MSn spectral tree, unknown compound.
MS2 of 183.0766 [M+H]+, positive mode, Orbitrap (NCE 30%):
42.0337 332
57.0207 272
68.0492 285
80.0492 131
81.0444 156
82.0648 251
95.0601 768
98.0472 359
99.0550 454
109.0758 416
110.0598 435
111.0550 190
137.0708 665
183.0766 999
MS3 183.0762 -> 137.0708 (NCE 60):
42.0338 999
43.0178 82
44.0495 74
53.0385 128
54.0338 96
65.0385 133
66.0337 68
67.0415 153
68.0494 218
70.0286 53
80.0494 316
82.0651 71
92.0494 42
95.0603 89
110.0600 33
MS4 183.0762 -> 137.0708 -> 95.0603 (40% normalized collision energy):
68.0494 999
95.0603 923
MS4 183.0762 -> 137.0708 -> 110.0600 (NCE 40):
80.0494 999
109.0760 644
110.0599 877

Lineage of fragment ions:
C8H11N2O3+ -(CH2O2)-> C7H9N2O+ -(C2H2O)-> C5H7N2+
C8H11N2O3+ -(CH2O2)-> C7H9N2O+ -(CHN)-> C6H8NO+
{"formula": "C8H10N2O3", "smiles": "Cn1cc(OC2(C(=O)O)CC2)cn1"}
